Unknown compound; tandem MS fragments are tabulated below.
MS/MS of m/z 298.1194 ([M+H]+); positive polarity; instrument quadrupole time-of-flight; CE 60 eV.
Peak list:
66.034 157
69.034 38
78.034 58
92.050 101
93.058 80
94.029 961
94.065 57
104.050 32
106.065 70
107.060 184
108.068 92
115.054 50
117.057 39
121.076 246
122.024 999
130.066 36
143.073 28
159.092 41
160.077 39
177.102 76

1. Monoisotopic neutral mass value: 297.1113
2. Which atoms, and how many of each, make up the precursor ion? C16H16N3O3+
3. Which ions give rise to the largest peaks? 122.024 C6H4NO2+; 121.076 C7H9N2+; 107.060 C6H7N2+; 94.029 C5H4NO+; 66.034 C4H4N+
4. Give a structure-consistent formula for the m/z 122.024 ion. C6H4NO2+
5. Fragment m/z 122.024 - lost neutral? C10H12N2O
6. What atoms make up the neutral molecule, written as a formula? C16H15N3O3
7. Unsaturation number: 11
8. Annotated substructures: amide, lactam, phenol, benzene ring, pyridine
9. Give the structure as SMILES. C1CCC(=O)N1c1ccc(NC(=O)c2ccc(O)nc2)cc1
